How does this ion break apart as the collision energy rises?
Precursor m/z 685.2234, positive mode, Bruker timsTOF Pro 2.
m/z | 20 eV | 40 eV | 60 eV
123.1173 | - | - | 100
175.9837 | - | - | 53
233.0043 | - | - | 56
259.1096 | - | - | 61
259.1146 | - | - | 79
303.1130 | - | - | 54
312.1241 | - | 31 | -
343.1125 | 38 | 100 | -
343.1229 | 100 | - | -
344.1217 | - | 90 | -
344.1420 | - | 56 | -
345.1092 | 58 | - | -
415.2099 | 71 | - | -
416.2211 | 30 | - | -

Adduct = [2M+H]+
Formula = C15H22N2O3S2
Smiles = CC(C)(C)C1=CCN(C(=O)CNS(=O)(=O)c2cccs2)CC1
